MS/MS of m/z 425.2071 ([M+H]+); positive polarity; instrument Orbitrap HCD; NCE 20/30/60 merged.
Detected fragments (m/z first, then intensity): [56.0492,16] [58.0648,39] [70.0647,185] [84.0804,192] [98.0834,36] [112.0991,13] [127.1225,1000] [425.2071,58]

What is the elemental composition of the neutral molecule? C24H28N2O5
Best-matching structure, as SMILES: COc1ccc(-c2coc3cc(OCCN4CCN(C)CC4)ccc3c2=O)cc1OC
